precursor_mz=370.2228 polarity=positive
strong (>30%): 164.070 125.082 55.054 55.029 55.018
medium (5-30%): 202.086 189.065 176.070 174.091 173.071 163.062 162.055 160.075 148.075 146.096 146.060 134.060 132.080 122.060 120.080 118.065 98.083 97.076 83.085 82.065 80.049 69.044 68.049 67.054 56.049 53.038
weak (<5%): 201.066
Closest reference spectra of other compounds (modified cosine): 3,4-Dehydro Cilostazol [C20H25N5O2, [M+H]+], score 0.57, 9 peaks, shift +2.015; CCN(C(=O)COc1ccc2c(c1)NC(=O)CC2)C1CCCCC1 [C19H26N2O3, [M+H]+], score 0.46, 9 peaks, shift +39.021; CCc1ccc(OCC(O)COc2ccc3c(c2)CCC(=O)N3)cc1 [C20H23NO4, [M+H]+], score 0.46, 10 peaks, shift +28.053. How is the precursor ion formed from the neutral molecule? [M+H]+. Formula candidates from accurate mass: C20H27N5O2 (-2.6 ppm), C12H29ClFN9O (-3.4 ppm), C14H32ClN5O4 (+3.4 ppm), C17H36FNO2S2 (-4.4 ppm); 17 CHNOPSFCl formulas within 5 ppm. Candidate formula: C20H27N5O2. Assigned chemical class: Quinolines and derivatives / Quinolones and derivatives. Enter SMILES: c1c(OCCCCc2nnnn2C2CCCCC2)ccc2c1CCC(=O)N2. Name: cilostazol. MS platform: Orbitrap ID-X. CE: NCE 60%.
